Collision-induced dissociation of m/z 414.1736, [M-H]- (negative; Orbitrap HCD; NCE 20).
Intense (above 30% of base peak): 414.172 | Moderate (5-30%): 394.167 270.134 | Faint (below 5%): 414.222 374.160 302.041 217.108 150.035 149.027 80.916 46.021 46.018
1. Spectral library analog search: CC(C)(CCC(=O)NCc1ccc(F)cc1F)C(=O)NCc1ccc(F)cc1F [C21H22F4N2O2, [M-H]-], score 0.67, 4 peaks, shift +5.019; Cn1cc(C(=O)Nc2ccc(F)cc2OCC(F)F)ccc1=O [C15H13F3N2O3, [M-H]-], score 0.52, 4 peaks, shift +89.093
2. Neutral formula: C21H23F2N5O2
3. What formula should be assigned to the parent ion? C21H22F2N5O2-
4. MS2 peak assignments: 394.167 C21H21FN5O2-, 270.134 C14H16N5O-
5. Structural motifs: amide; benzene ring; pyrazole; pyrimidine; aryl fluoride
6. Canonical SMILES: Cc1nn(-c2nc(=O)c(C)c(C)[nH]2)c(C)c1CCC(=O)NCc1c(F)cccc1F
